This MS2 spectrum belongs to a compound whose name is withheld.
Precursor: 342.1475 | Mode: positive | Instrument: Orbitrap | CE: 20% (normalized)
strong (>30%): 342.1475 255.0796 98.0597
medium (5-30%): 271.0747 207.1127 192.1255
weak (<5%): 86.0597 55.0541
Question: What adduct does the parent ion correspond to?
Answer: [M+H]+
Question: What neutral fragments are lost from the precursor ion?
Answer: C4H9N (pyrrolidine) to 271.0747; C4H9NO (morpholine) to 255.0796
Question: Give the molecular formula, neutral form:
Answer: C15H23N3O4S
Question: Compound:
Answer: 4-{[1,2-DIMETHYL-5-(PYRROLIDINE-1-CARBONYL)-1H-PYRROL-3-YL]SULFONYL}MORPHOLINE
Question: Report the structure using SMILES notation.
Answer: Cc1c(S(=O)(=O)N2CCOCC2)cc(C(=O)N2CCCC2)n1C
